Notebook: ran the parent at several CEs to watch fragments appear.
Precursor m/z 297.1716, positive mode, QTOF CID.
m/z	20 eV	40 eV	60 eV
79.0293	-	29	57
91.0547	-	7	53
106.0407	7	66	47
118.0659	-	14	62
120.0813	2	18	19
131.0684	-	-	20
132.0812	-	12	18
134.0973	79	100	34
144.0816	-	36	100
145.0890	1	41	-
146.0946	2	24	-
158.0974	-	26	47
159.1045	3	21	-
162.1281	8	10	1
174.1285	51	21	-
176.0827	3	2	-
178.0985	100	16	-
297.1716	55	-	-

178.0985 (C9H12N3O+) dominates at low energy and 144.0816 (C10H10N+) at high energy.
Question: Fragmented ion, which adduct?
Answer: [M+H]+
Question: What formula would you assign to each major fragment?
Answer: 178.0985 C9H12N3O+, 174.1285 C12H16N+, 162.1281 C11H16N+, 159.1045 C11H13N+, 158.0974 C11H12N+, 145.0890 C10H11N+, 144.0816 C10H10N+, 134.0973 C9H12N+
Question: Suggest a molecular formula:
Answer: C17H20N4O
Question: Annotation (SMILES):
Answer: c1nccnc1C(=O)N1Cc2ccccc2N(C)CC1CC
